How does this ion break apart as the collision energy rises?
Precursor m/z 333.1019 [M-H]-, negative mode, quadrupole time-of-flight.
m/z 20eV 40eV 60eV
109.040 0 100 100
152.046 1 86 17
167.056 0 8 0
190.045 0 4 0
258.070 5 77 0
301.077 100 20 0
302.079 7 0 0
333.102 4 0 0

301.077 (C14H13N4O2S-) is most intense at low collision energy but is overtaken by 109.040 (C5H5N2O-) at high collision energy.
{"fragments": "301.077 C14H13N4O2S-, 258.070 C13H12N3OS-, 109.040 C5H5N2O-", "formula": "C15H18N4O3S", "smiles": "COC(=O)NC(C)(C)C(=O)Nc1nnc(Cc2ccccc2)s1"}
